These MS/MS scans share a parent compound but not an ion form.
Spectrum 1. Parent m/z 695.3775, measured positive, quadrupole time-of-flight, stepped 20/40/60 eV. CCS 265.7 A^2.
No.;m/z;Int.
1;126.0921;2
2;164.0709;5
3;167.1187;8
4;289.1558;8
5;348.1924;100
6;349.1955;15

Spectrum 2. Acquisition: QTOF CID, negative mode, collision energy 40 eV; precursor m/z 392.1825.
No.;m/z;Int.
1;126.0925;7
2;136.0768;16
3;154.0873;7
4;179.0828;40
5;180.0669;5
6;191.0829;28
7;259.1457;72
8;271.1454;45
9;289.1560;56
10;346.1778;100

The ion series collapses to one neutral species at 347.1851 from 695.3775 as [2M+H]+; 347.1843 from 392.1825 as [M+HCOO]-.
Composition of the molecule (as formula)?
C18H25N3O4
Assign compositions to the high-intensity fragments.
from the [M+HCOO]- precursor, 346.1778 C18H24N3O4-; 289.1560 C16H21N2O3-; 271.1454 C16H19N2O2-; 259.1457 C15H19N2O2-; 179.0828 C9H11N2O2-
Structure, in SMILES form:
CNC(=O)C12CCOCC1CN(C(=O)c1cc(O)nc(C(C)C)c1)C2
